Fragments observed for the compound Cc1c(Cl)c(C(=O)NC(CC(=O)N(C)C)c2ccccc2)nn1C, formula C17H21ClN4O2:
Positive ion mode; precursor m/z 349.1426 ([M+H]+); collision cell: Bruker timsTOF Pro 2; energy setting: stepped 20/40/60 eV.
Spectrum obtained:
72.045:10 103.054:13 131.050:33 157.017:100 174.043:19 176.108:9 262.075:55 304.085:40
